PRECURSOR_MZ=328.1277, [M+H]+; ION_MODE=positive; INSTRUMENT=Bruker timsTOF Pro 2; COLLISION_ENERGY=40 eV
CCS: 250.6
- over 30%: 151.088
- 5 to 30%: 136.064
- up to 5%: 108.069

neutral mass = 327.1195
formula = C15H16F3N3O2
smiles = CC(C)c1cc(C(=O)Nc2cc(F)ccc2OC(F)F)nn1C
